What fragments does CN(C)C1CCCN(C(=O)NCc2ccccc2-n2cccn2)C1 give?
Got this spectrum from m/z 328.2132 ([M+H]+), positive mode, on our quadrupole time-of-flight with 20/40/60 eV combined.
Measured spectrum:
m/z 84.081 (90) [C5H10N+] / 103.055 (3) / 117.058 (9) [C8H7N+] / 127.123 (3) [C7H15N2+] / 129.139 (100) [C7H17N2+] / 130.066 (31) / 155.119 (4) [C8H15N2O+] / 156.069 (3) [C10H8N2+] / 157.077 (70) [C10H9N2+] / 200.083 (12) [C11H10N3O+] / 328.214 (9) [C18H26N5O+]
